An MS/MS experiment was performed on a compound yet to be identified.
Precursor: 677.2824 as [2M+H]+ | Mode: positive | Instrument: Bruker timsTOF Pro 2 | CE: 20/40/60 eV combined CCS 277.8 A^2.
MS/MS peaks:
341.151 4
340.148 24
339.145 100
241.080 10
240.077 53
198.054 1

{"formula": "C18H18N4O3", "smiles": "CC(=O)NC(C)(C)c1noc(-c2cccc(Oc3ccncc3)c2)n1"}
